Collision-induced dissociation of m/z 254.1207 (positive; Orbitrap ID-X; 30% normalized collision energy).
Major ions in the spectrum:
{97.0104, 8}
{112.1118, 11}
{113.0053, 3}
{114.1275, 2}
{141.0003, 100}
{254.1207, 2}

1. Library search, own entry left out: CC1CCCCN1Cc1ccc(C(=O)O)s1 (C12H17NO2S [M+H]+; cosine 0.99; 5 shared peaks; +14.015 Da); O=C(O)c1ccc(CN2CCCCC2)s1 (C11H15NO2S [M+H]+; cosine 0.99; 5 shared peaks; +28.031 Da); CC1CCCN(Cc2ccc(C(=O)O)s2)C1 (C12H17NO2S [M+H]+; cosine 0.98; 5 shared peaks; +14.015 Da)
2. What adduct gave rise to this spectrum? [M+H]+
3. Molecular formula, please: C13H19NO2S
4. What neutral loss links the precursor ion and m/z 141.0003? C7H15N
5. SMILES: CC1CCCC(C)N1Cc1ccc(C(=O)O)s1
